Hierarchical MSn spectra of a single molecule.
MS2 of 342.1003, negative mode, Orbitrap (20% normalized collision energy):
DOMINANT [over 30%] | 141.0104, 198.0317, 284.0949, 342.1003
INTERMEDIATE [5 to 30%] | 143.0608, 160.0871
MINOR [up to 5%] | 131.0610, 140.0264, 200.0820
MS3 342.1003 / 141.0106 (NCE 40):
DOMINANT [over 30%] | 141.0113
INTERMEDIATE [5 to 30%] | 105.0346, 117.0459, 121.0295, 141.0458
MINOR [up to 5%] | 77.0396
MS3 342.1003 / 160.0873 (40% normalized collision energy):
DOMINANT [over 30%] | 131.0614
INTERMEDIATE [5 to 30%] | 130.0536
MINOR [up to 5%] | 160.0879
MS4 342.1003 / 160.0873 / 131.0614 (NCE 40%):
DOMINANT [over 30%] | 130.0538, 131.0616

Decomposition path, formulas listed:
C18H17ClN3O2-, minus C11H11N3O gives C7H6ClO-
C18H17ClN3O2-, minus C9H7ClO2 gives C9H10N3-, minus CH3N gives C8H7N2-
What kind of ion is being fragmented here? [M-H]-. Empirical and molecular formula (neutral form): C18H18ClN3O2. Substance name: N-[2-(1H-benzimidazol-2-yl)ethyl]-2-(4-chloro-2-methylphenoxy)acetamide. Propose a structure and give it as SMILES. c1(OCC(=O)NCCc2nc3ccccc3[nH]2)ccc(Cl)cc1C.
